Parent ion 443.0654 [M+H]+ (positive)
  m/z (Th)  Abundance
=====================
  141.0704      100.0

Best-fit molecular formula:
C22H19ClN2O2S2
Please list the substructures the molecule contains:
sulfone; aniline nitrogen; thioether; benzene ring; aryl chloride
Suggested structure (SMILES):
O=S1(=O)CC2N=C(SCc3cccc4ccccc34)N(c3ccc(Cl)cc3)C2C1
Which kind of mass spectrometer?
Orbitrap ID-X
Which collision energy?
30% (normalized)
